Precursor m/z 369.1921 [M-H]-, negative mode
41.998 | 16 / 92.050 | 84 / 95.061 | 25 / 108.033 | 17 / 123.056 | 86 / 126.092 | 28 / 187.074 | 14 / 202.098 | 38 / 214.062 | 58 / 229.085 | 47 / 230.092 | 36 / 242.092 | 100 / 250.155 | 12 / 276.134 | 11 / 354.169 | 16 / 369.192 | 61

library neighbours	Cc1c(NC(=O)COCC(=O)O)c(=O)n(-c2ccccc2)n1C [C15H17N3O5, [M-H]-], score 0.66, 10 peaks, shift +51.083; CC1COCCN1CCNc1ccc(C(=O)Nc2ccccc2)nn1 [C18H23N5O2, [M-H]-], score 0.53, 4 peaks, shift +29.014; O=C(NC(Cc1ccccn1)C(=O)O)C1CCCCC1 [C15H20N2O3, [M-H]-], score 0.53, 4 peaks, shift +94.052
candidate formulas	C13H31FN6OS2 (+2.4 ppm), C20H26N4O3 (-3.0 ppm), C18H25F3N4O (+3.6 ppm), C12H28ClFN8O2 (-3.8 ppm), C17H35FO3S2 (-4.8 ppm); 31 CHNOPSFCl formulas within 5 ppm
formula	C20H26N4O3
precursor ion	C20H25N4O3-
fragments	242.092 C13H12N3O2-, 229.085 C12H11N3O2-, 214.062 C11H8N3O2-, 123.056 C6H7N2O-, 92.050 C6H6N-
groups	amide; benzene ring; pyrazole
smiles	Cc1c(NC(=O)CNC(=O)C2CCCCC2)c(=O)n(-c2ccccc2)n1C
instrument	Orbitrap ID-X
collision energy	merged NCE 20/30/60
